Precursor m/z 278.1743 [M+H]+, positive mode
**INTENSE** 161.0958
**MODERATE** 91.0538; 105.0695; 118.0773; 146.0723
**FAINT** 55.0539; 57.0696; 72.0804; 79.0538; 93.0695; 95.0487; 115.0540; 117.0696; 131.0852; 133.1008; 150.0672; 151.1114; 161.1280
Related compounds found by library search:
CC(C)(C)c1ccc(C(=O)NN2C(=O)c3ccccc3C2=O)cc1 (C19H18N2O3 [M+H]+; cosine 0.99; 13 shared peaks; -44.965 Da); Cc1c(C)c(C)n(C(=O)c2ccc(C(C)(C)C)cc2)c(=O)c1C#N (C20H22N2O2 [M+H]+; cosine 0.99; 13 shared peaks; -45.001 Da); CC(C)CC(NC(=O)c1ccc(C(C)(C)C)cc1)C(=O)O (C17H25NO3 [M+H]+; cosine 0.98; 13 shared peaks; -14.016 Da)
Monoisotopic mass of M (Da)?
277.1678
Proposed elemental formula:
C16H23NO3
Precursor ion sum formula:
C16H24NO3+
Main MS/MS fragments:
161.0958 C11H13O+; 146.0723 C10H10O+; 118.0773 C9H10+
Diagnostic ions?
72.0804 = valine immonium
Groups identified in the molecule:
carboxylic acid, amide, benzene ring
Which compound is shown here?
2-[(4-tert-butylphenyl)formamido]-3-methylbutanoic acid
Compound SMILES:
CC(C)C(NC(=O)c1ccc(C(C)(C)C)cc1)C(=O)O
Instrument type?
Orbitrap ID-X
CE:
NCE 60
